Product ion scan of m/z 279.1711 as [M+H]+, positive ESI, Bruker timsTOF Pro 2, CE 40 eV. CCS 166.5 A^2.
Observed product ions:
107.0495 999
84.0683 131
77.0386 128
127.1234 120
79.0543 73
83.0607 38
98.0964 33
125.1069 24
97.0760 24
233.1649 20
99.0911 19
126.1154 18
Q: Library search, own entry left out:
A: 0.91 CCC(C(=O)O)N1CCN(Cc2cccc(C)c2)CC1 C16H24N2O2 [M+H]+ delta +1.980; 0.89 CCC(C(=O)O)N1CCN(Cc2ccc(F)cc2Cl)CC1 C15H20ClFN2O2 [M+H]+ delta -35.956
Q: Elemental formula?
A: C15H22N2O3
Q: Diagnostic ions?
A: 77.0386 = phenyl
Q: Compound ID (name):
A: 2-{4-[(3-hydroxyphenyl)methyl]piperazin-1-yl}butanoic acid
Q: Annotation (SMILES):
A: CCC(C(=O)O)N1CCN(Cc2cccc(O)c2)CC1
